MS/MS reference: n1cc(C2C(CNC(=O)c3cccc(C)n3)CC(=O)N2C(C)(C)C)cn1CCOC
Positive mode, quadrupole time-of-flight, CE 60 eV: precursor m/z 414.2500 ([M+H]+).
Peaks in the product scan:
**above 30% of base peak** 92.0496 [C6H6N+], 120.0445 [C7H6NO+], 145.0762 [C9H9N2+]
**5-30%** 95.0605 [C5H7N2+], 96.0447 [C5H6NO+], 104.0496 [C7H6N+], 118.0654 [C8H8N+], 119.0609 [C7H7N2+], 131.0607 [C8H7N2+], 132.0678 [C8H8N2+], 133.0762 [C8H9N2+], 147.0565 [C8H7N2O+], 149.0712 [C8H9N2O+], 164.0819 [C8H10N3O+], 165.1024 [C9H13N2O+], 173.0708 [C10H9N2O+], 177.1025 [C10H13N2O+], 190.0978 [C10H12N3O+], 205.0972 [C11H13N2O2+], 222.1236 [C11H16N3O2+]
